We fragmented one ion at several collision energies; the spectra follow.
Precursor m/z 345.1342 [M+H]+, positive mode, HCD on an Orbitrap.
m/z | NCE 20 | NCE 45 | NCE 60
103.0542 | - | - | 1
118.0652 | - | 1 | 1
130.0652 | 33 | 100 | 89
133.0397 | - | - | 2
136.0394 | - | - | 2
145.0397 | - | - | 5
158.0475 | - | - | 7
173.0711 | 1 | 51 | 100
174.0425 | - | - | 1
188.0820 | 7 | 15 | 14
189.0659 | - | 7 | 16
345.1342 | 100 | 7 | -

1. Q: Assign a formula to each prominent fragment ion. 188.0820 C10H10N3O+, 130.0652 C9H8N+
2. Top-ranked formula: C20H16N4O2
3. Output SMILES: CCc1nc2cc(-c3noc(Cc4c[nH]c5ccccc45)n3)ccc2o1
4. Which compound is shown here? 2-ETHYL-5-{5-[(1H-INDOL-3-YL)METHYL]-1,2,4-OXADIAZOL-3-YL}-1,3-BENZOXAZOLE
